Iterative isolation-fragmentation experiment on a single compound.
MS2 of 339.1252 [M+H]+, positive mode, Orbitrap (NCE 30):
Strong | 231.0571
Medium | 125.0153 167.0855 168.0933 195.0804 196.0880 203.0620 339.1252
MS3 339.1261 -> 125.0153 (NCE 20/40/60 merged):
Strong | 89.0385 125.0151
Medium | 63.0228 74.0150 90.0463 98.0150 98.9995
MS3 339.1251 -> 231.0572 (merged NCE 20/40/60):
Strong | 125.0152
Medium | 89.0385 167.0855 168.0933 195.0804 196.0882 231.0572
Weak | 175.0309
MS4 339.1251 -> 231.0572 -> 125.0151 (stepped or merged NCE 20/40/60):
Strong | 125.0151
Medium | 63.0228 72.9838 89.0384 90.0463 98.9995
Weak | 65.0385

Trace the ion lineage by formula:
C20H20ClN2O+ -(C13H14N2O)-> C7H6Cl+
C20H20ClN2O+ -(C6H8N2)-> C14H12ClO+ -(C7H6O)-> C7H6Cl+
Formula: C20H19ClN2O
Smiles: Clc1ccccc1COc1cccc(CNCc2cccnc2)c1
